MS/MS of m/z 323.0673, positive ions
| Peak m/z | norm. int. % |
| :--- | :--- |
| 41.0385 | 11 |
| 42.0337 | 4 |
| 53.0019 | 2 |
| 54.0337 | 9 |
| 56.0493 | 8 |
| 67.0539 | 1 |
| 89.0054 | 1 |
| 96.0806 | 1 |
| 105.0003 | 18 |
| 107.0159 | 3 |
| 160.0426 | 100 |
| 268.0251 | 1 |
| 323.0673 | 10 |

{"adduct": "[M+H]+", "formula": "C12H13F3N2O3S", "precursor_ion": "C12H14F3N2O3S+", "fragments": "160.0426 C6H10NO2S+; 105.0003 C3H5O2S+; 56.0493 C3H6N+; 54.0337 C3H4N+; 41.0385 C3H5+", "groups": "sulfonamide, pyridine, trifluoromethyl", "smiles": "C1C(Oc2ccnc(C(F)(F)F)c2)CN1S(=O)(=O)C1CC1", "instrument": "Orbitrap ID-X", "collision_energy": "merged NCE 20/30/60"}
